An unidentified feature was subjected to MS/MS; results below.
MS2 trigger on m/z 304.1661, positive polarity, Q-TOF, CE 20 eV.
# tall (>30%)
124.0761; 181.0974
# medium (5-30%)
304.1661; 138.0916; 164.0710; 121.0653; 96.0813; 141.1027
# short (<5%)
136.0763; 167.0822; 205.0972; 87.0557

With [M+H]+ as the ion type, we get M = 304.1661 - 1.0073 = 303.1588.
Mass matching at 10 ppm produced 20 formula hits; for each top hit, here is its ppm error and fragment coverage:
C16H21N3O3 +1.8 ppm, 100%
C11H22ClN7O +4.6 ppm, 100%
C10H22N7O2P +5.2 ppm, 100%
C9H18FN9O2 +6.8 ppm, 100%
Result: C16H21N3O3 (+1.8 ppm, RDBE 8). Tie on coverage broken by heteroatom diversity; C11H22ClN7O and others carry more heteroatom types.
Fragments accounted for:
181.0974 C9H13N2O2+, loss of C7H9NO
164.0710 C9H10NO2+, loss of C7H12N2O
141.1027 C7H13N2O+, loss of C9H9NO2
138.0916 C8H12NO+, loss of C8H10N2O2
124.0761 C7H10NO+, loss of C9H12N2O2
121.0653 C8H9O+, loss of C8H13N3O2
96.0813 C6H10N+, loss of C10H12N2O3
We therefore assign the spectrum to O=C(NC1CC(=O)N(C2CC2)C1)N1CCCc2occc2C1, a compound of formula C16H21N3O3.
